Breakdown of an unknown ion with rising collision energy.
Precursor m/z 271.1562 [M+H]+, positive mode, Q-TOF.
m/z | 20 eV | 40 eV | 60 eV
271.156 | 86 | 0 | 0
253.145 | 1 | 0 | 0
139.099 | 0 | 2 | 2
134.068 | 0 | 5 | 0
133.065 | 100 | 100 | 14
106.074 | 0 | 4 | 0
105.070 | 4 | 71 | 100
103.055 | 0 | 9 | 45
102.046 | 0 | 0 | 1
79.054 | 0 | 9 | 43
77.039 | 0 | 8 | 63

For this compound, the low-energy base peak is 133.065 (C9H9O+) and the high-energy base peak is 105.070 (C8H9+).
{"formula": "C15H18N4O", "smiles": "Cc1ccc(C(=O)Nc2nnc3n2CCCC3)c(C)c1"}
